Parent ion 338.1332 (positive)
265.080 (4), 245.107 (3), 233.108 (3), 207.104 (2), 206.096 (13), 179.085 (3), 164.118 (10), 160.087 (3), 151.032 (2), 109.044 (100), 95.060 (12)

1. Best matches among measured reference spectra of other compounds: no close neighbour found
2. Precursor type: [M+H]+
3. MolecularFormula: C16H20FN3O2S
4. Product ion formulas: 164.118 C9H14N3+, 109.044 C7H6F+, 95.060 C5H7N2+
5. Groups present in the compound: sulfonamide, benzene ring, piperidine, pyrazole, aryl fluoride
6. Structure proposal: Cn1ccc(C2CCCN(S(=O)(=O)Cc3ccccc3F)C2)n1
7. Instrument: Orbitrap ID-X
8. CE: NCE 60
